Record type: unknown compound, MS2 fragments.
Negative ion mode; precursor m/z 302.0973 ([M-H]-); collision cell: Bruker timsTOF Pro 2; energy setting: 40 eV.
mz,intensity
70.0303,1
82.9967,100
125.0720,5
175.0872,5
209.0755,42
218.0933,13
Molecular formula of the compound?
C15H17N3O2S
Resolved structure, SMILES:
O=C(NC1CCN(C(=O)c2cc[nH]c2)CC1)c1ccsc1
